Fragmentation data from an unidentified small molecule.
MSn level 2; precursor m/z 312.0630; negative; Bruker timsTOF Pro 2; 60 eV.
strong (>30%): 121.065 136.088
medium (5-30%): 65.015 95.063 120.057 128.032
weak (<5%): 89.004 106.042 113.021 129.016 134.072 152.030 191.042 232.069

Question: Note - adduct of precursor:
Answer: [M-H]-
Question: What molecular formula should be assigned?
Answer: C13H13F2N3O2S
Question: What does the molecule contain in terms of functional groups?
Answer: sulfonamide, benzene ring, pyrimidine, aryl fluoride
Question: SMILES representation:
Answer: CCc1cc(NS(=O)(=O)c2ccc(F)c(F)c2)nc(C)n1
